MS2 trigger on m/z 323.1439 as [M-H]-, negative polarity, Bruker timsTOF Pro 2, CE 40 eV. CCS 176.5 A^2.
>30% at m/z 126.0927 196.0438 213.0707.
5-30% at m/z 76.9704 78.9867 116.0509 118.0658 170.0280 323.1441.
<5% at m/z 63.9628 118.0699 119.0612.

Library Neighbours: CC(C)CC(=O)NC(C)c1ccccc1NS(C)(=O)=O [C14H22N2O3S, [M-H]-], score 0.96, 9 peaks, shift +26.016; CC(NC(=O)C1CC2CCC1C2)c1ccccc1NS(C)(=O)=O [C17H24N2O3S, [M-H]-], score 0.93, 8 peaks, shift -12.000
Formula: C16H24N2O3S
Fragments: 213.0707 C9H13N2O2S-, 196.0438 C9H10NO2S-, 126.0927 C7H12NO-, 118.0658 C8H8N-, 78.9867 CH3O2S-
Smiles: CC(NC(=O)CC(C)C1CC1)c1ccccc1NS(C)(=O)=O
